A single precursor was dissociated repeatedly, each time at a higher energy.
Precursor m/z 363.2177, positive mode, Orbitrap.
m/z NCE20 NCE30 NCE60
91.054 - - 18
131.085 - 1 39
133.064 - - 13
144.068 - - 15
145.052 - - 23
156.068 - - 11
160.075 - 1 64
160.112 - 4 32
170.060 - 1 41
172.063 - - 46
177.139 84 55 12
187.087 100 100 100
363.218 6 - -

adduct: [M+H]+
fragments: 187.087 C11H11N2O+; 177.139 C11H17N2+; 172.063 C10H8N2O+; 170.060 C11H8NO+; 160.112 C11H14N+; 156.068 C10H8N2+; 144.068 C9H8N2+; 131.085 C10H11+
formula: C22H26N4O
smiles: COc1ccc(-c2[nH]ncc2CN2CC(CN)C(c3ccccc3)C2)cc1
